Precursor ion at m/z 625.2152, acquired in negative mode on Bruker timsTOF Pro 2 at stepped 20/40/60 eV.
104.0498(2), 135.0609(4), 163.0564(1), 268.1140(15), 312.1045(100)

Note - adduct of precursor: [2M-H]-. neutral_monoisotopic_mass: 313.1114. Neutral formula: C18H16FNO3. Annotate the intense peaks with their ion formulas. 312.1045 C18H15FNO3-, 268.1140 C17H15FNO-, 135.0609 C9H8F-. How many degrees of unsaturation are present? 11. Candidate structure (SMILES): O=C(O)c1cccc(CNC(=O)C2CC2c2ccc(F)cc2)c1. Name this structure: 3-({[2-(4-fluorophenyl)cyclopropyl]formamido}methyl)benzoic acid.
